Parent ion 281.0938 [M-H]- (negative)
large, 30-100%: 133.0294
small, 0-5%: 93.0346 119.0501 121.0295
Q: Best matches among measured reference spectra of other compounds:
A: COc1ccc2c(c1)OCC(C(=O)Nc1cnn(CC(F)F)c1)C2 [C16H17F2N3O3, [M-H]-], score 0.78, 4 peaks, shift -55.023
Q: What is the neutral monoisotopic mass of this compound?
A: 282.1004
Q: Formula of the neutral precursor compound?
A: C16H14N2O3
Q: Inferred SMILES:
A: c1cccc2c1OCC2C(=O)Nc1cccc(C(N)=O)c1
Q: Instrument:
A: Orbitrap ID-X, MSn scans merged into one pseudo-MS2
Q: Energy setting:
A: NCE 20/30/40/60 merged
